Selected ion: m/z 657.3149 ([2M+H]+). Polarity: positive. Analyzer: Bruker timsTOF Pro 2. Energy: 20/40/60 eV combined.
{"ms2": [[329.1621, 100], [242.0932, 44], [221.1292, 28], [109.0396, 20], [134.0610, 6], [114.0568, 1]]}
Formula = C17H20N4O3
Fragments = 329.1621 C17H21N4O3+; 242.0932 C13H12N3O2+; 221.1292 C12H17N2O2+; 134.0610 C8H8NO+; 109.0396 C5H5N2O+
Rdbe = 10
Name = 2-methyl-N-[4-methyl-3-(morpholine-4-carbonyl)phenyl]-1H-imidazole-4-carboxamide
Smiles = Cc1nc(C(=O)Nc2ccc(C)c(C(=O)N3CCOCC3)c2)c[nH]1
